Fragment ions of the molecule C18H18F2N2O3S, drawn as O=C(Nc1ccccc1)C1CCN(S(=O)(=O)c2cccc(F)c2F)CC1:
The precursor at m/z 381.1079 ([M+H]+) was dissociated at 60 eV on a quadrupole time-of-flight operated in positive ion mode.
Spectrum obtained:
82.066 14 C5H8N+
93.058 3 C6H7N+
94.066 7 C6H8N+
113.020 100 C6H3F2+
129.016 5
132.992 4
141.026 33
176.982 27 C6H3F2O2S+
Collision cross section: 181.4
